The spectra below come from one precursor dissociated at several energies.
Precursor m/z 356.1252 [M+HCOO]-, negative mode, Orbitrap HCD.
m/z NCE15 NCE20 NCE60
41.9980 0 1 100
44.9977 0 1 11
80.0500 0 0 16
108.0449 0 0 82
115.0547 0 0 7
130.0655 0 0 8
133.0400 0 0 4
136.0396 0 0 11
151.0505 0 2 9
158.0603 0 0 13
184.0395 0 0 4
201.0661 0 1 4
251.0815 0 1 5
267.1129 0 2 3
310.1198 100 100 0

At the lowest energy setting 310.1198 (C17H16N3O3-) is the base peak; at the highest, 41.9980 (CNO-) is.
Note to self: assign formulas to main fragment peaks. 310.1198 C17H16N3O3-; 158.0603 C10H8NO-; 136.0396 C7H6NO2-; 108.0449 C6H6NO-; 80.0500 C5H6N-; 41.9980 CNO-. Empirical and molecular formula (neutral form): C17H17N3O3. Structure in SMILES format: NC(=O)C1Cc2ccccc2CN1C(=O)c1cc(C)[nH]c(=O)c1.
